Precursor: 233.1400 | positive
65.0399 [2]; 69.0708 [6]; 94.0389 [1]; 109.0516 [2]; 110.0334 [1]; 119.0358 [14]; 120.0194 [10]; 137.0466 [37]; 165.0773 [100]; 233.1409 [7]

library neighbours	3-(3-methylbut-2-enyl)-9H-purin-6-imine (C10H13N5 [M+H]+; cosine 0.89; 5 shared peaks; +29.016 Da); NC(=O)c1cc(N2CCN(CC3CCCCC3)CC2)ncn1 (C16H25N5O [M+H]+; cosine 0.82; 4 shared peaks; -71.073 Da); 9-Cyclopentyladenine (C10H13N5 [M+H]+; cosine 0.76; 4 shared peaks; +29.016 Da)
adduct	[M+H-H2O]+
candidate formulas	C12H18N4O2 (+1.2 ppm), C10H23N2O3P (-5.4 ppm), C11H23ClN2O2 (-6.1 ppm), C11H22O6 (+6.6 ppm); 7 CHNOPSFCl formulas within 10 ppm
formula	C12H18N4O2
fragments	165.0773 C7H9N4O+, 137.0466 C5H5N4O+, 120.0194 C5H2N3O+, 119.0358 C5H3N4+, 69.0708 C5H9+
rdbe	6
smiles	CCn1ncc2c(=O)n(CCC(C)(C)O)cnc21
instrument	Bruker timsTOF Pro 2
collision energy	20/40/60 eV combined
ccs	155.6
